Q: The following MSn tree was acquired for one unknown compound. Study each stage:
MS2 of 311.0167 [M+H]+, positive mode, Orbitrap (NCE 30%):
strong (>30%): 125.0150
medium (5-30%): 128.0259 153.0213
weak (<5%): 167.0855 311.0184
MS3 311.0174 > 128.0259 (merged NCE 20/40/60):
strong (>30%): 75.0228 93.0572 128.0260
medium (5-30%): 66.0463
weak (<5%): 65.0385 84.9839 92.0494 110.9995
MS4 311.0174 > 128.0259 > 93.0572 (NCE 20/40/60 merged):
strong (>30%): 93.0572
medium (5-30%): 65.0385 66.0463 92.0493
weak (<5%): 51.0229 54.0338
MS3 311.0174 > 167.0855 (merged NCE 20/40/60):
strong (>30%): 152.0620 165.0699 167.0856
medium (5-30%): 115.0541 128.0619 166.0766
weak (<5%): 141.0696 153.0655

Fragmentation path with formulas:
C14H13Cl2N2S+ -(C8H6ClNS)-> C6H7ClN+ -(Cl)-> C6H7N+
Formula	C14H12Cl2N2S
Name	N-(3-chlorobenzyl)-N'-(4-chlorophenyl)thiourea
Smiles	c1ccc(Cl)cc1CNC(=S)Nc1ccc(Cl)cc1
